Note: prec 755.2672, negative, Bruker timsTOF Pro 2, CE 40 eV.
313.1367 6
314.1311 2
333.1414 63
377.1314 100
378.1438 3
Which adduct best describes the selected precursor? [2M-H]-
Neutral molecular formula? C19H20F2N2O4
Key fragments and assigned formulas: 377.1314 C19H19F2N2O4-
Detected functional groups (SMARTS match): carboxylic acid; alcohol; tertiary amine; benzene ring; piperidine; pyrrolidine; aryl fluoride
Inferred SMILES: O=C(O)c1coc(CN2C3CCC2CC(O)(Cc2ccc(F)cc2F)C3)n1
